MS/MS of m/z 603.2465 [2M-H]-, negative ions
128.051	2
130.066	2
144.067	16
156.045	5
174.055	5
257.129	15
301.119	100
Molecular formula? C16H18N2O4. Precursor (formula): C32H35N4O8-. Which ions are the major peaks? 301.119 C16H17N2O4-; 257.129 C15H17N2O2-; 156.045 C10H6NO-; 144.067 C6H10NO3-. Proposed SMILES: O=C(O)CC1CN(C(=O)Cc2c[nH]c3ccccc23)CCO1. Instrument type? Bruker timsTOF Pro 2. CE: 20/40/60 eV combined. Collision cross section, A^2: 239.3.
